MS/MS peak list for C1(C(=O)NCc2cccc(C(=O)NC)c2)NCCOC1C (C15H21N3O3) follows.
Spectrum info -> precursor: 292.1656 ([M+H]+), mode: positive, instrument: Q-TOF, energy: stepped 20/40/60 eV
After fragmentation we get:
pk 292.166 35 C15H22N3O3+; pk 261.124 6 C14H17N2O3+; pk 165.103 9 C9H13N2O+; pk 148.076 12 C9H10NO+; pk 119.050 7 C8H7O+; pk 100.077 100 C5H10NO+; pk 98.061 3 C5H8NO+; pk 91.055 3 C7H7+; pk 82.066 7 C5H8N+
CCS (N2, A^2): 164.3
